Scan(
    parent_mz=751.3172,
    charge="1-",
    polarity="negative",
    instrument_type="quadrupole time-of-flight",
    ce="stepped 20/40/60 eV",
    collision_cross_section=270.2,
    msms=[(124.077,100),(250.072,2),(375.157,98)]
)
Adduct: [2M-H]-
Formula: C19H24N2O6
Fragments: 375.157 C19H23N2O6-; 124.077 C7H10NO-
Smiles: COc1ccc(C(CC(=O)O)NC(=O)c2cc(C(C)(C)C)on2)c(OC)c1
